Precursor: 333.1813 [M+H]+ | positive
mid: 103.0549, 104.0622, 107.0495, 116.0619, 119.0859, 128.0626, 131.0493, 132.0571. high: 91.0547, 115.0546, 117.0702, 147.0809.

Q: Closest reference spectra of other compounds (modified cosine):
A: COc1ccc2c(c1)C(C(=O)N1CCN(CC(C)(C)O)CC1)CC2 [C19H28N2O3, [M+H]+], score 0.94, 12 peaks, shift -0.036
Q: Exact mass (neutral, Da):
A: 332.1736
Q: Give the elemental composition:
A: C18H24N2O4
Q: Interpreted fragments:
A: 147.0809 C10H11O+; 132.0571 C9H8O+; 131.0493 C9H7O+; 117.0702 C9H9+; 115.0546 C9H7+; 107.0495 C7H7O+; 104.0622 C8H8+; 91.0547 C7H7+
Q: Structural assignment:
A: COCC(=O)N1CCN(C(=O)C2CCc3ccc(OC)cc32)CC1
Q: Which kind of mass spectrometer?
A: Bruker timsTOF Pro 2
Q: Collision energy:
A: 60 eV
Q: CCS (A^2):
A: 181.4
